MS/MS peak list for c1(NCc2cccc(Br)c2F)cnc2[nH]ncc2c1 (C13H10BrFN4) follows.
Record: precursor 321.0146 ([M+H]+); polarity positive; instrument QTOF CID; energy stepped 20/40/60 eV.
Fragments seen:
321.015 84 C13H11BrFN4+
301.009 4 C13H10BrN4+
186.956 48 C7H5BrF+
134.060 100 C6H6N4+
133.052 4 C6H5N4+
120.057 3 C6H6N3+
108.038 26 C7H5F+
107.049 59
107.030 10 C7H4F+
106.041 2
105.046 2
80.037 13
